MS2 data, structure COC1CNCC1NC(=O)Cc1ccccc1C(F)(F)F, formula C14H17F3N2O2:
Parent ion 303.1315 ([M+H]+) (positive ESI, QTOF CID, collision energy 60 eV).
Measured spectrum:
159.0424 100
139.0361 7
136.0567 6
119.0298 8
116.0501 26
109.0453 74
89.0394 5
68.0505 33
CCS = 164.8
